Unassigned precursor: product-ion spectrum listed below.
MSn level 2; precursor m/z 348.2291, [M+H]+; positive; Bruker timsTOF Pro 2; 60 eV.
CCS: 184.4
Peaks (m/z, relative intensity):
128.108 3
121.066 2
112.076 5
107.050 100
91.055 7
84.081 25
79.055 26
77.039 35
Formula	C19H29N3O3
Smiles	C1CCN(C(=O)NCc2ccccc2OC(C)C)CC1C(=O)NCC
